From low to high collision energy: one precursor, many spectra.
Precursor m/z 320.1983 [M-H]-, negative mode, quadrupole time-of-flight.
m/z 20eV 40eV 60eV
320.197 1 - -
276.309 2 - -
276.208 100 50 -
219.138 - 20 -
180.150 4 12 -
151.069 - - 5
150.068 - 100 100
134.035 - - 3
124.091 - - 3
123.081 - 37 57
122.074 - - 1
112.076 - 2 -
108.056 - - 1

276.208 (C16H26N3O-) dominates at low energy and 150.068 (C7H8N3O-) at high energy.
Fragment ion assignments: 276.208 C16H26N3O-, 180.150 C10H18N3-, 150.068 C7H8N3O-. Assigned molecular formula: C17H27N3O3. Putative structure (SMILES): CC(C)Cn1ncc(NC(=O)C2(C(=O)O)CCCC2)c1C(C)C.
